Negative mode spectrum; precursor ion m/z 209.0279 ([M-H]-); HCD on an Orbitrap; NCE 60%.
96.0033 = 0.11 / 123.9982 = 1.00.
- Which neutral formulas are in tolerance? C10H10O3S (+0.5 ppm), C8H12F2S2 (+1.6 ppm), C10H8ClFN2 (-3.9 ppm), C5H11ClN4OS (+4.6 ppm); 7 CHNOPSFCl formulas within 5 ppm
- Formula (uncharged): C10H10O3S
- Formula, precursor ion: C10H9O3S-
- Which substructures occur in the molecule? carboxylic acid, thioether, benzene ring
- Identify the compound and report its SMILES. O=C(O)CC1CSc2ccccc2O1
